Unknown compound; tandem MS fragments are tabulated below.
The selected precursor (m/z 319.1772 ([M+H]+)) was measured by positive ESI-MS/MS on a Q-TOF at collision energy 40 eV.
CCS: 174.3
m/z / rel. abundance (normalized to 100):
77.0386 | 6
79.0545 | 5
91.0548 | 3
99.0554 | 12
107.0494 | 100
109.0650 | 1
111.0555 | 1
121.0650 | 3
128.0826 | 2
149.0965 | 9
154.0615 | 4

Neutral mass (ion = [M+H]+): 319.1772 - 1.0073 = 318.1699 Da.
10 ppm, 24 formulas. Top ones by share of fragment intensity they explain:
C9H22N10OS +0.1 ppm, 100%
C13H23FN4O4 -1.3 ppm, 100%
C16H22N4O3 +2.3 ppm, 100%
C14H27N2O4P -2.9 ppm, 100%
Fragment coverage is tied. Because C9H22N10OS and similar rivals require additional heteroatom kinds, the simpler C16H22N4O3 is chosen (+2.3 ppm; RDBE 8).
Assigned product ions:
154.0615 C6H8N3O2+, loss of C10H15NO
149.0965 C10H13O+, loss of C6H10N4O2
107.0494 C7H7O+, loss of C9H16N4O2
99.0554 C4H7N2O+, loss of C12H16N2O2
91.0548 C7H7+, loss of C9H16N4O3; benzyl/tropylium
79.0545 C6H7+, loss of C10H16N4O3
77.0386 C6H5+, loss of C10H18N4O3; phenyl
Match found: C16H22N4O3 / Cc1noc(CCNC(=O)NCc2ccccc2OC(C)C)n1
